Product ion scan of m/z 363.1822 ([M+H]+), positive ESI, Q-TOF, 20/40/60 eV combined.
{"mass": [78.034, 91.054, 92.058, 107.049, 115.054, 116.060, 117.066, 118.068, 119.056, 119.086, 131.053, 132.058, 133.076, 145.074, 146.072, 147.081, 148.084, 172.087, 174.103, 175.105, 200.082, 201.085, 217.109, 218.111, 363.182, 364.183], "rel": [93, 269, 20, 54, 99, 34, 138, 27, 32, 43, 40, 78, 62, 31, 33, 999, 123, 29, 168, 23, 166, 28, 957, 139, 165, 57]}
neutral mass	362.1743
formula	C21H22N4O2
fragments	217.109 C11H13N4O+, 147.081 C10H11O+, 91.054 C7H7+
smiles	CCc1c(C(=O)NC2CCc3c(OC)cccc32)cnn1-c1ccccn1
